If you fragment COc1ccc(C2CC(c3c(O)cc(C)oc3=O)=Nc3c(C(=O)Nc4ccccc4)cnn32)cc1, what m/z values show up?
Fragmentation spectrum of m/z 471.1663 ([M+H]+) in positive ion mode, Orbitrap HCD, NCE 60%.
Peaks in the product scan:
big peaks [> 30 %]: 251.069 / 266.092 / 270.051 / 294.088
mid-size peaks [5–30 %]: 214.050 / 223.074 / 228.041 / 238.087 / 248.030 / 252.077 / 279.064 / 292.072
small peaks [≤ 5 %]: 172.051 / 195.068 / 200.046 / 237.053
